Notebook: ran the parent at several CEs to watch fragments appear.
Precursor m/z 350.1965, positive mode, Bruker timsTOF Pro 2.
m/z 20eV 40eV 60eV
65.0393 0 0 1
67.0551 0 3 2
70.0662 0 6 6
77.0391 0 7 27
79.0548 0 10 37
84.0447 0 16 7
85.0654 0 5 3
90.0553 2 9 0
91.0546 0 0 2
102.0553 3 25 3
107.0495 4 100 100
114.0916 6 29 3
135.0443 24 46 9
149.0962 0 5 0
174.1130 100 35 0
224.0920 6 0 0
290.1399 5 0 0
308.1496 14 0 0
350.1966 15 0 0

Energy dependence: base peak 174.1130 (C8H16NO3+) at low CE -> 107.0495 (C7H7O+) at high CE.
ADDUCT: [M+H]+
FRAGMENTS: 308.1496 C16H22NO5+, 174.1130 C8H16NO3+, 135.0443 C8H7O2+, 114.0916 C6H12NO+, 107.0495 C7H7O+, 102.0553 C4H8NO2+, 84.0447 C4H6NO+, 79.0548 C6H7+
FORMULA: C19H27NO5
SMILES: CC(C)Oc1ccccc1CC(=O)N(CCC(=O)O)C1CCOCC1
NAME: 3-[N-(oxan-4-yl)-2-[2-(propan-2-yloxy)phenyl]acetamido]propanoic acid
